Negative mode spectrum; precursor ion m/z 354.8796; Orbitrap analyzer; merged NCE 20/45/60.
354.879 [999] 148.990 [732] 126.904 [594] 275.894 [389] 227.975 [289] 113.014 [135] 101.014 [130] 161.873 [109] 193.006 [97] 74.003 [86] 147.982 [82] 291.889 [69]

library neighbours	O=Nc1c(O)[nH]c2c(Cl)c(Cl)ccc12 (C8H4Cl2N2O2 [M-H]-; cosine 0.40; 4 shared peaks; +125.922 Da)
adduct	[M-H]-
neutral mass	355.8883
formula	C8H6ClIN2O2S
diagnostic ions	126.904 = iodide
smiles	CS(=O)(=O)c1nc2cc(I)c(Cl)cc2[nH]1
